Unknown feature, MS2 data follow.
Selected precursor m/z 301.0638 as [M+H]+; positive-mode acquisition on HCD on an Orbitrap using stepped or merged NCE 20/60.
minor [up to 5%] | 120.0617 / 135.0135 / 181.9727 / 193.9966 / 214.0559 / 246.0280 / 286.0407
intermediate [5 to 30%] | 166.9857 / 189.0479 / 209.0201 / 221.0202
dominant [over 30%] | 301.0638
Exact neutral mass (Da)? 300.0566. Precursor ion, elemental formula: C13H15F2N2S2+. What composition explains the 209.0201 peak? C9H9N2S2+. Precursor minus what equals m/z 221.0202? C3H6F2. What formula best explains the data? C13H14F2N2S2. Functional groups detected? aniline nitrogen; thioether; benzene ring; piperidine; thiazole. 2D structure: CSc1cccc2sc(N3CCC(F)(F)CC3)nc12.
